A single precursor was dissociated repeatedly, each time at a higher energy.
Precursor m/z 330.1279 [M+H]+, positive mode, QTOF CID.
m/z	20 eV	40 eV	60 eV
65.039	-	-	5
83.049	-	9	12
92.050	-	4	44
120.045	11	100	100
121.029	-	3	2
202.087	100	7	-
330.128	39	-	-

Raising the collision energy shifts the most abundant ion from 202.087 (C12H12NO2+) to 120.045 (C7H6NO+).
{"fragments": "202.087 C12H12NO2+; 120.045 C7H6NO+; 92.050 C6H6N+; 83.049 C5H7O+", "formula": "C17H19N3O2S", "smiles": "c1(NC(=O)c2ccc(NC(=O)C3CC3C)cc2)nc(C)c(C)s1"}
